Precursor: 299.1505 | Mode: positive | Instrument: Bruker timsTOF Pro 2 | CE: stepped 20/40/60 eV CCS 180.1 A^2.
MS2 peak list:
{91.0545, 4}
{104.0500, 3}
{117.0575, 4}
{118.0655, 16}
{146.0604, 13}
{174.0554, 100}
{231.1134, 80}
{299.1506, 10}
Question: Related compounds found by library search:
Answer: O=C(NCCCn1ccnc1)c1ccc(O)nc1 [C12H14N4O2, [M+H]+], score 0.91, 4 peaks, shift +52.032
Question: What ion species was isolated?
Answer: [M+H]+
Question: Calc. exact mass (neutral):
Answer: 298.1430
Question: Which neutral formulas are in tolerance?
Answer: C8H20ClFN8O (-0.1 ppm), C16H18N4O2 (+0.8 ppm), C9H18N10S (-1.5 ppm); 29 CHNOPSFCl formulas within 10 ppm
Question: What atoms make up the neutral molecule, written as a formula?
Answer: C16H18N4O2
Question: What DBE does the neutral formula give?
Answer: 10
Question: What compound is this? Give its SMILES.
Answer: O=C1CCc2cc(C(=O)NCCCn3ccnc3)ccc2N1
